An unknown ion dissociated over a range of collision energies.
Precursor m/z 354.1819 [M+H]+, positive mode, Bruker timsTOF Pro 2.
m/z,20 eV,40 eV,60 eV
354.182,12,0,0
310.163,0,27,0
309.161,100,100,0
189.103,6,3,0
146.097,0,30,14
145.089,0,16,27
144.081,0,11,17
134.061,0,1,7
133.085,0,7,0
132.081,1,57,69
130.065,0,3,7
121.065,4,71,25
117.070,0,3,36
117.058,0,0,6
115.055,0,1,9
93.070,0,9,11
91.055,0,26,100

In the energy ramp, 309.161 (C19H21N2O2+) starts as the base peak and 91.055 (C7H7+) ends as it.
{"fragments": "309.161 C19H21N2O2+; 146.097 C10H12N+; 145.089 C10H11N+; 144.081 C10H10N+; 132.081 C9H10N+; 121.065 C8H9O+; 117.070 C9H9+; 93.070 C7H9+", "formula": "C20H23N3O3", "smiles": "COc1ccccc1CNC(=O)CN1CCc2ccccc2C1C(N)=O"}
